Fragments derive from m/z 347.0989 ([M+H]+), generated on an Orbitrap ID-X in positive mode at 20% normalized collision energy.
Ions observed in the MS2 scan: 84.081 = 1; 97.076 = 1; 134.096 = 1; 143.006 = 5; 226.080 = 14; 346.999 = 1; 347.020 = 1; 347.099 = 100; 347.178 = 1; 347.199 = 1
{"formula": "C15H20ClFN2O2S", "smiles": "O=S(=O)(NC1CCCN(Cc2c(F)cccc2Cl)C1)C1CC1"}
